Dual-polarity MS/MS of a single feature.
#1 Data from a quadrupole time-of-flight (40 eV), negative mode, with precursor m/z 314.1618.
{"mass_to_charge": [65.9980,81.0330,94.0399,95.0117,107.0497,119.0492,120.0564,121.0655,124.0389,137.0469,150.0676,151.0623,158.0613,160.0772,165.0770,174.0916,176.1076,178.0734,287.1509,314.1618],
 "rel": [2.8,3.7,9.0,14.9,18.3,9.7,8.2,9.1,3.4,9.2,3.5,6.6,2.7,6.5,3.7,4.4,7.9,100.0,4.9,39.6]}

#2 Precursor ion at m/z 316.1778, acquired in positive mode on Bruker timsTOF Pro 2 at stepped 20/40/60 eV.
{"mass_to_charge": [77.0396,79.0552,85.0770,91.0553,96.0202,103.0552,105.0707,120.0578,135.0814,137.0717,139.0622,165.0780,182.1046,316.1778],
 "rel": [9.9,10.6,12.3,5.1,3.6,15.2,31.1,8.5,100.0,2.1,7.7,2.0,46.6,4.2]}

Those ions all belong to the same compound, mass 315.1691 from 314.1618 as [M-H]-, 315.1705 from 316.1778 as [M+H]+.
1. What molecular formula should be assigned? C16H21N5O2
2. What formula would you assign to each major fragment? from the [M+H]+ precursor, 182.1046 C7H12N5O+, 135.0814 C9H11O+, 105.0707 C8H9+, 103.0552 C8H7+, 85.0770 C4H9N2+
3. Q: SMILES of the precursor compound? COc1cccc(C(C)N2CCN(C(=O)c3c[nH]nn3)CC2)c1
